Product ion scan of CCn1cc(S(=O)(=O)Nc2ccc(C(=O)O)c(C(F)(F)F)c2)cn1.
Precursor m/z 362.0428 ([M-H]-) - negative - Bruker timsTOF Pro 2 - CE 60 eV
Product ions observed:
182.007 ... 999
136.020 ... 764
159.028 ... 545
161.999 ... 420
87.011 ... 413
158.022 ... 411
95.062 ... 397
160.037 ... 339
Collision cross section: 174.7
